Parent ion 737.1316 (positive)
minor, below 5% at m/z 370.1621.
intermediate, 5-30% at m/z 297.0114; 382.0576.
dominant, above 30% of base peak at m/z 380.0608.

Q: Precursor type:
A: [2M+Na]+
Q: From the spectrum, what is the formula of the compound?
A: C13H13F2N5O3S
Q: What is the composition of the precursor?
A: C26H26F4N10NaO6S2+
Q: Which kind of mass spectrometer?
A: Bruker timsTOF Pro 2
Q: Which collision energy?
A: 40 eV
Q: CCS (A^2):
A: 251.9
